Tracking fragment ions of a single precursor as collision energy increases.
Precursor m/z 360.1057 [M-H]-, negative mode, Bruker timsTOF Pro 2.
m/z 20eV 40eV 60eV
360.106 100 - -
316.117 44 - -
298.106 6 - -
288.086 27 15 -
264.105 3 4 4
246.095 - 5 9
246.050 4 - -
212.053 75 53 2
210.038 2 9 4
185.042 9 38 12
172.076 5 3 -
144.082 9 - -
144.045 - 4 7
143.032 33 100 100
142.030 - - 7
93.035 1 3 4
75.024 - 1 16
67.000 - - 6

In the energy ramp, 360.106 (C19H16F2NO4-) starts as the base peak and 143.032 (C7H5F2O-) ends as it.
1. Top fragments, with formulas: 316.117 C18H16F2NO2-, 288.086 C16H12F2NO2-, 212.053 C10H8F2NO2-, 143.032 C7H5F2O-, 75.024 C6H3-
2. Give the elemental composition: C19H17F2NO4
3. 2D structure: O=C(O)C1CCC(c2ccccc2)N1C(=O)c1ccc(OC(F)F)cc1
